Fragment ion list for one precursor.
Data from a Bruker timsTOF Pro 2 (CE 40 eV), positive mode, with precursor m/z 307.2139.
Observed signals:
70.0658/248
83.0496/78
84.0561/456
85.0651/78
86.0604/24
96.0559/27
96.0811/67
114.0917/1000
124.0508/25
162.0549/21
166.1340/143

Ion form [M+H]+; neutral M computed as 307.2139 - 1.0073 = 306.2066.
The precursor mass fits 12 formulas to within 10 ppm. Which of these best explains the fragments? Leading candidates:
C9H26N10S +1.2 ppm, 99%
C14H31N2O3P -2.0 ppm, 99%
C16H26N4O2 +3.4 ppm, 100%
C11H24F2N8 -8.4 ppm, 98%
C9H23FN10O +8.5 ppm, 99%
Selected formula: C16H26N4O2 (error +3.4 ppm, RDBE 6).
Reading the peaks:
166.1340 C9H16N3+, loss of C7H11NO2
114.0917 C6H12NO+, loss of C10H15N3O
96.0811 C6H10N+, loss of C10H17N3O2
85.0651 C5H9O+, loss of C11H18N4O
84.0561 C3H6N3+, loss of C13H21NO2
83.0496 C5H7O+, loss of C11H20N4O
70.0658 C4H8N+, loss of C12H19N3O2
Proposed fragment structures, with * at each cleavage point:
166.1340 *Nc1ccnn1C1CCCCC1
114.0917 *CNCC1CCCO1
85.0651 *CC1CCCO1
84.0561 *Nc1ccnn1*
In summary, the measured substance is O=C(CNCC1CCCO1)Nc1ccnn1C1CCCCC1, of composition C16H26N4O2.
